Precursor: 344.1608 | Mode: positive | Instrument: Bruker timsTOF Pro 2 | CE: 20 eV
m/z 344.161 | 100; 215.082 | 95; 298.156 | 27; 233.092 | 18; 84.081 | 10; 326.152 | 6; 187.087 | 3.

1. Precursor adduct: [M+H]+
2. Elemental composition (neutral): C18H21N3O4
3. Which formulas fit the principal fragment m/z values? 326.152 C18H20N3O3+, 298.156 C17H20N3O2+, 215.082 C12H11N2O2+, 187.087 C11H11N2O+, 84.081 C5H10N+
4. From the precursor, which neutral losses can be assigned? H2O (water) to 326.152, CH2O2 (formic acid (or H2O + CO)) to 298.156
5. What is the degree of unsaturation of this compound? 10
6. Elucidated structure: C(=O)(CCCc1nc2ccccc2c(=O)[nH]1)NC1(C(=O)O)CCCC1
